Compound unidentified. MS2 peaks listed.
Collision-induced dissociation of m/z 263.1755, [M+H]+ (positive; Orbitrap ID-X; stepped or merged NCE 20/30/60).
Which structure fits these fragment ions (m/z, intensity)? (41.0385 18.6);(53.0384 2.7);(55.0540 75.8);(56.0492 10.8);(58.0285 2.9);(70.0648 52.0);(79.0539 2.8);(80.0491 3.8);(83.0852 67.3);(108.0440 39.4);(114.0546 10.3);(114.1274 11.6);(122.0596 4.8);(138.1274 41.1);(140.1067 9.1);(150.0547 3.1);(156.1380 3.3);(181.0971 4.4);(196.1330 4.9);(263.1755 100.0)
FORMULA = C15H22N2O2
SMILES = CN(CC1CCCC1)C(=O)Cc1cc(C2CC2)no1
